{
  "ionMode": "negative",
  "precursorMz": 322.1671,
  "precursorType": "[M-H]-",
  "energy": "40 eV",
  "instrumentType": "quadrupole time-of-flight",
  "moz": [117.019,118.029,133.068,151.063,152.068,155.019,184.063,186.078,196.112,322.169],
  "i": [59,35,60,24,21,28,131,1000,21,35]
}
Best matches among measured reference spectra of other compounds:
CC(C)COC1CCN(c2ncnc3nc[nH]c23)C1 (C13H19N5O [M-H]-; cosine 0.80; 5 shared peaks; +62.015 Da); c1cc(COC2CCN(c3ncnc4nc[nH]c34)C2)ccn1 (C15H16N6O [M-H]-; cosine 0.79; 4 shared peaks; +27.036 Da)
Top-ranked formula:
C18H21N5O
What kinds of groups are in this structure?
benzene ring; pyrrolidine; imidazole; pyrimidine
Deduced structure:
c1ccc(CCCOC2CCN(c3ncnc4nc[nH]c34)C2)cc1
